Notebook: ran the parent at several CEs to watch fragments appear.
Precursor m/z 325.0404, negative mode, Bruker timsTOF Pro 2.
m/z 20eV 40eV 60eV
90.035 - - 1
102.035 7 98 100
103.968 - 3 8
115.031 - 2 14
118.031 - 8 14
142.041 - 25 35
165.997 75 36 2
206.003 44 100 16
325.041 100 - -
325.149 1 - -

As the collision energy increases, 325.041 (C15H9N4O3S-) gives way to 102.035 (C7H4N-) as the dominant ion.
1. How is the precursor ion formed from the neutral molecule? [M-H]-
2. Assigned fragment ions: 206.003 C8H4N3O2S-; 165.997 C7H4NO2S-; 142.041 C8H4N3-; 115.031 C7H3N2-; 102.035 C7H4N-
3. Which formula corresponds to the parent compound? C15H10N4O3S
4. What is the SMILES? C(#N)c1cccc(S(=O)(=O)Nc2nnc(-c3ccccc3)o2)c1
